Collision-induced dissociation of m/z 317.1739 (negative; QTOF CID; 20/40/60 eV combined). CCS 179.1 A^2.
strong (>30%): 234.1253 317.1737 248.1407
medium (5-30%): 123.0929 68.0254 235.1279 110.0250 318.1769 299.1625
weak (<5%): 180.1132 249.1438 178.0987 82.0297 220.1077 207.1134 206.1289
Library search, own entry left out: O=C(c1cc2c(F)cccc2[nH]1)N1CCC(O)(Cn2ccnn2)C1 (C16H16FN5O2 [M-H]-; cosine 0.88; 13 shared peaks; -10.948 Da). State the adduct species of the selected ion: [M-H]-. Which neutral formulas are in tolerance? C10H25F3N6S (-0.5 ppm), C15H22N6O2 (+2.4 ppm), C12H26ClF3N4 (+4.3 ppm), C20H24F2O (+5.2 ppm); 25 CHNOPSFCl formulas within 10 ppm. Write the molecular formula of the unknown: C15H22N6O2. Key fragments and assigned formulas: 248.1407 C13H18N3O2-; 234.1253 C12H16N3O2-; 123.0929 C7H11N2-. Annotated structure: CC(C)(C)c1cc(C(=O)N2CCC(O)(Cn3ccnn3)C2)[nH]n1.
